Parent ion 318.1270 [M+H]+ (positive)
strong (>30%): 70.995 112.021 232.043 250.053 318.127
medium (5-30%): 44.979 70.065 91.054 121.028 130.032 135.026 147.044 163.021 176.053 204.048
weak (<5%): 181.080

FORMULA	C16H19N3O2S
DIAGNOSTIC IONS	70.065 = pyrrolinium (proline/pyrrolidine immonium)
SMILES	c1(C(=O)NC2CCNC2)cccc(OCc2csc(C)n2)c1
INSTRUMENT	Orbitrap ID-X
COLLISION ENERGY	stepped or merged NCE 20/30/60
